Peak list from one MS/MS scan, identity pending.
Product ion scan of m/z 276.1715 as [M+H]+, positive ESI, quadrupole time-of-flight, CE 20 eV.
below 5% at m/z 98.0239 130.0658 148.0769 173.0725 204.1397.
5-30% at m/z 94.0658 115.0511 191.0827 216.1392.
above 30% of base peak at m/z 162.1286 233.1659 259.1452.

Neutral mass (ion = [M+H]+): 276.1715 - 1.0073 = 275.1642 Da.
Candidate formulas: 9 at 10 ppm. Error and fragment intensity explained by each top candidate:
C8H21N9S +0.6 ppm, 53%
C12H22FN3O3 -1.1 ppm, 55%
C15H21N3O2 +3.1 ppm, 100%
C10H22ClN7 +6.2 ppm, 56%
C8H18FN9O +8.7 ppm, 82%
C15H21N3O2 explains m/z 191.0827 as C10H11N2O2+, a fragment for which C8H18FN9O has no subformula.
Taking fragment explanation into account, C15H21N3O2 ranks highest (+3.1 ppm; RDBE 7).
Major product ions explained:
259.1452 C15H19N2O2+, loss of ammonia (H3N)
233.1659 C14H21N2O+, loss of isocyanic acid (CHNO)
216.1392 C14H18NO+, loss of CH4N2O
204.1397 C13H18NO+, loss of C2H4N2O
191.0827 C10H11N2O2+, loss of C5H11N
162.1286 C11H16N+, loss of C4H6N2O2
130.0658 C9H8N+, loss of C6H14N2O2
115.0511 C4H7N2O2+, loss of C11H15N
94.0658 C6H8N+, loss of C9H14N2O2
Structure: NC(=O)NCCC(=O)N(CC1CCC1)c1ccccc1 (C15H21N3O2).
